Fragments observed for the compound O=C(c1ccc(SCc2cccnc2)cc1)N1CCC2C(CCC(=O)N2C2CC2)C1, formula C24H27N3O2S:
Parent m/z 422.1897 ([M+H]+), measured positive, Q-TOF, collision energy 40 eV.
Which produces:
92.0498 9 C6H6N+
135.9985 3
152.1076 3 C9H14NO+
228.0489 100 C13H10NOS+
230.0462 5
Collision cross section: 191.7
